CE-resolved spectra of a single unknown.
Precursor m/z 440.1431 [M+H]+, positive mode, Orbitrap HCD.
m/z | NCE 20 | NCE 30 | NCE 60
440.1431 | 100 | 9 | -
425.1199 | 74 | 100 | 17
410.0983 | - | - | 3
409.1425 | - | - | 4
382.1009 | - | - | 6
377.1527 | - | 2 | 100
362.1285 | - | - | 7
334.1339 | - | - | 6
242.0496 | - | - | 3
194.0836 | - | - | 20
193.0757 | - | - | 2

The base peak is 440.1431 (C26H22N3O2S+) when the collision energy is low and 377.1527 (C25H19N3O+) when it is high.
Question: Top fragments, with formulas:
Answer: 425.1199 C25H19N3O2S+; 377.1527 C25H19N3O+; 194.0836 C13H10N2+
Question: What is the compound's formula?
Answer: C26H21N3O2S
Question: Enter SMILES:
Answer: [nH]1c(-c2ccc([S+](C)[O-])cc2)nc(-c2ccc3cc(OC)ccc3c2)c1-c1ccncc1
